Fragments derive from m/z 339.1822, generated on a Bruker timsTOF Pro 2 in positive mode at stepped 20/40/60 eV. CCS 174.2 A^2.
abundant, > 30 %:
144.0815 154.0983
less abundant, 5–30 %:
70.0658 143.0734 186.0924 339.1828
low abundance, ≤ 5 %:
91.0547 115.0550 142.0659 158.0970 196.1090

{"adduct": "[M+H]+", "formula": "C19H22N4O2", "smiles": "Cc1nc(C2CCCN2C(=O)CCc2c[nH]c3c(C)cccc23)no1"}
